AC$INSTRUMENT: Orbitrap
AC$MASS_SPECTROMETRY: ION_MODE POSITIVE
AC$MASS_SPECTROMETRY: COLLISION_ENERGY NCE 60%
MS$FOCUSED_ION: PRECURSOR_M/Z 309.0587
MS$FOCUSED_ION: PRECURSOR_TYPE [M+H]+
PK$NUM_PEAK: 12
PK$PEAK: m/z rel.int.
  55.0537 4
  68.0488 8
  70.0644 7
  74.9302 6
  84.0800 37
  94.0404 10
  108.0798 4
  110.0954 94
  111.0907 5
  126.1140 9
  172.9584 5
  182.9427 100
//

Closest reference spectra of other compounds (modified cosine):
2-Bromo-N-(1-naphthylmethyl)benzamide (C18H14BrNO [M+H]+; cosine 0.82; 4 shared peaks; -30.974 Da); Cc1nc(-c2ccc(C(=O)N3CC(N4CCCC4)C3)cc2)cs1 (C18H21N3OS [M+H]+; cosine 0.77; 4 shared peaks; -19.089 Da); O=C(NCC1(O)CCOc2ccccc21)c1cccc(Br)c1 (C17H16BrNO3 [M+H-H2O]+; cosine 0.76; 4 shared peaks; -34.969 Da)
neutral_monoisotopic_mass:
308.0524
Top-ranked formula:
C14H17BrN2O
What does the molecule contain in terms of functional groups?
amide, tertiary amine, benzene ring, pyrrolidine, aryl bromide
Structure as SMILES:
Brc1ccccc1C(=O)N1CC(N2CCCC2)C1
